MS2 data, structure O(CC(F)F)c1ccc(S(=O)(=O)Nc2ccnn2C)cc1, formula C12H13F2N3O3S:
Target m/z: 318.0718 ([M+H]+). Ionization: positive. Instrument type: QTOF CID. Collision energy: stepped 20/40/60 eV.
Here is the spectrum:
m/e	intensity	annotation
318.0723	1.000	C12H14F2N3O3S+
221.0082	0.023	C8H7F2O3S+
160.0179	0.022
157.0467	0.030	C8H7F2O+
111.0242	0.023
96.0558	0.845	C4H6N3+
83.0292	0.026
69.0449	0.084	C3H5N2+
Ion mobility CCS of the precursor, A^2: 172.3
